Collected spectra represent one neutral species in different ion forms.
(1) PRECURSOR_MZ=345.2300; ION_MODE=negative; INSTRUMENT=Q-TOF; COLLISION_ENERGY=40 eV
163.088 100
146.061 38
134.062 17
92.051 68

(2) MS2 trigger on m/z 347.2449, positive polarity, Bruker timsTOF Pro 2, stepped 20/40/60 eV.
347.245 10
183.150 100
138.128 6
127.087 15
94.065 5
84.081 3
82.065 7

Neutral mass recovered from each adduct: 346.2373 from 345.2300 as [M-H]-, 346.2376 from 347.2449 as [M+H]+.
1. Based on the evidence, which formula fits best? C19H30N4O2
2. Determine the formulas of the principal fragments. from the [M-H]- precursor, 163.088 C9H11N2O-; 146.061 C9H8NO-; 134.062 C8H8NO-; 92.051 C6H6N-
3. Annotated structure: CC(C)CN1CCC(CNC(=O)NCCC(=O)Nc2ccccc2)C1
